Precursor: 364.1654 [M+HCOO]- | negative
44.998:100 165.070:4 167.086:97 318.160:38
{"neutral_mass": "319.1685", "candidate_formulas": "C10H19F2N9O (-2.7 ppm), C14H26ClN3O3 (+2.9 ppm), C20H21N3O (-4.0 ppm); 10 CHNOPSFCl formulas within 5 ppm", "formula": "C20H21N3O", "neutral_losses": "CH2O2 (formic acid from the adduct) to 318.160", "smiles": "O=C(NCCCn1ccnc1)C(c1ccccc1)c1ccccc1", "instrument": "Orbitrap ID-X", "collision_energy": "merged NCE 15/20/60"}
